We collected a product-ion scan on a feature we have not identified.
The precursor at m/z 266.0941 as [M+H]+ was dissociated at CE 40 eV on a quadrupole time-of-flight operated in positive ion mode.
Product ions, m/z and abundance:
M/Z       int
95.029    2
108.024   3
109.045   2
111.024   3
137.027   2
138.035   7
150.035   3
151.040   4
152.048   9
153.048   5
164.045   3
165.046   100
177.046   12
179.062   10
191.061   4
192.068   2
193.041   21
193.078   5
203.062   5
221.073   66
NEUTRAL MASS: 265.0863
PRECURSOR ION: C12H13FN3O3+
NEUTRAL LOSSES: CH3NO (formamide (or NH3 + CO)) to 221.073
FORMULA: C12H12FN3O3
SMILES: NC(=O)C1CN(c2nc3c(F)cccc3o2)CCO1
NAME: 4-(4-fluoro-1,3-benzoxazol-2-yl)morpholine-2-carboxamide
